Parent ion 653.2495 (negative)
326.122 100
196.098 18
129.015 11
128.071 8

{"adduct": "[2M-H]-", "formula": "C16H19F2NO4", "smiles": "O=C(O)C1CCN(C(=O)CCCOc2ccc(F)cc2F)CC1", "instrument": "Bruker timsTOF Pro 2", "collision_energy": "stepped 20/40/60 eV", "ccs": "254.1"}
